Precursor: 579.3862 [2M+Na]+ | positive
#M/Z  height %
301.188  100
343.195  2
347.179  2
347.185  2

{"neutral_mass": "278.1994", "formula": "C16H26N2O2", "instrument": "Bruker timsTOF Pro 2", "collision_energy": "20 eV", "ccs": "254.4"}
